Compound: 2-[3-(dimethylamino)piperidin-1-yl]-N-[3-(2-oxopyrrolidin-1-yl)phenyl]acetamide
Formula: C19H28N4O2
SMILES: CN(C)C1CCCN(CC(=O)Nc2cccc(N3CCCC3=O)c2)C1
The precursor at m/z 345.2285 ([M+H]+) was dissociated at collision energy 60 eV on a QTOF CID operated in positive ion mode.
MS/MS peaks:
strong (>30%): 96.082 189.103
medium (5-30%): 80.050 81.058 84.081 112.076 133.077 160.077 177.104 203.083
weak (<5%): 94.066 106.066 117.058 124.077 144.083 145.078 159.093 199.090 201.104 213.105
Ion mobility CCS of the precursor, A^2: 182.9
